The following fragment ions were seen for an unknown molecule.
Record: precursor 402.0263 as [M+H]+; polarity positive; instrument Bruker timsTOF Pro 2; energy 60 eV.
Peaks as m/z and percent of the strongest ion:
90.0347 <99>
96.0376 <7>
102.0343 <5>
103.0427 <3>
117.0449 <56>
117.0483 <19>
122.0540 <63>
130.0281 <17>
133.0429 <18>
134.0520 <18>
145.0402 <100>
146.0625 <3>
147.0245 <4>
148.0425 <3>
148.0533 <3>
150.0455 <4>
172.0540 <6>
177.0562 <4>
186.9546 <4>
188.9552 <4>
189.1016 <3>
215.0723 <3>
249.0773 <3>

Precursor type [M+H]+; M(neutral) = 402.0263 - 1.0073 = 401.0190 Da.
The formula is C18H13BrFN3O2 (+3.8 ppm, RDBE 13).
Peak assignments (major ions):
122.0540 C8H7F+, loss of C10H7BrN3O2
117.0449 C7H5N2+, loss of C11H9BrFNO2
96.0376 C6H5F+, loss of C12H9BrN3O2
Observed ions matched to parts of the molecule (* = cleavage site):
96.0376 *c1ccc(*)c(F)c1
With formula C18H13BrFN3O2, the structure that explains the spectrum is O=C(NC1CC1c1ccc(Br)c(F)c1)c1n[nH]c(=O)c2ccccc12.
